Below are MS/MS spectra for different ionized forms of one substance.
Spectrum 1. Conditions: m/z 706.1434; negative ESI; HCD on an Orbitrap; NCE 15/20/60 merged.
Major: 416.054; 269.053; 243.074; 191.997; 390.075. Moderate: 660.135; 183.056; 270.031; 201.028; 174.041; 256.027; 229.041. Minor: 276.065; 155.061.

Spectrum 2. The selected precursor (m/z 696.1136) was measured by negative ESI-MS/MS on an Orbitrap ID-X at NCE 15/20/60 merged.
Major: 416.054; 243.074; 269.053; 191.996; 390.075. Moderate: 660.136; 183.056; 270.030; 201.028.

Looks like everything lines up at 661.1452 from 706.1434 as [M+HCOO]-, 661.1442 from 696.1136 as [M+Cl]- neutral.
- Predicted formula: C32H23ClF3N7O4
- Assigned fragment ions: from the [M+Cl]- precursor, 660.136 C32H22ClF3N7O4-, 201.028 C8H4F3N2O-, 191.996 C8H3ClN3O-, 183.056 C11H7N2O-
- Translate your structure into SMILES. O=C(Nc1cccc(-c2nc(-c3ccc(NC(=O)c4cccnc4)cc3Cl)no2)c1)Nc1ccc(NC(=O)C2CC2)c(C(F)(F)F)c1
- What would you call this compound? EGFR-IN-8
